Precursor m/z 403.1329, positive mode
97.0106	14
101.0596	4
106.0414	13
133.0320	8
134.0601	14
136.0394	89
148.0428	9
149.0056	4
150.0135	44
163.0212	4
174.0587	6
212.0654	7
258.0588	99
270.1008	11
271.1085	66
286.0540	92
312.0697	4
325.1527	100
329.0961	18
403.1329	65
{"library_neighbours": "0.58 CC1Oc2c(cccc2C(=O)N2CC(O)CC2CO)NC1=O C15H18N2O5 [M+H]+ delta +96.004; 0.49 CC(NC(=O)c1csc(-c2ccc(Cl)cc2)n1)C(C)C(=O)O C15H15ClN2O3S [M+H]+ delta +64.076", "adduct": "[M+H]+", "neutral_mass": "402.1249", "candidate_formulas": "C17H24Cl2F4N2 (+0.9 ppm), C20H22N2O5S (+1.7 ppm), C17H20F6O4 (-2.4 ppm), C25H19FO4 (-2.8 ppm), C12H26N4O7S2 (+3.3 ppm); 84 CHNOPSFCl formulas within 5 ppm", "formula": "C20H22N2O5S", "fragments": "329.0961 C17H17N2O3S+; 286.0540 C15H12NO3S+; 271.1085 C15H15N2O3+; 258.0588 C14H12NO2S+; 150.0135 C8H6OS+; 136.0394 C7H6NO2+; 134.0601 C8H8NO+; 97.0106 C5H5S+", "smiles": "CCOC(=O)C1CSC(Cc2ccc(OCc3ccc([N+](=O)[O-])cc3)cc2)N1", "instrument": "Orbitrap ID-X", "collision_energy": "NCE 20"}
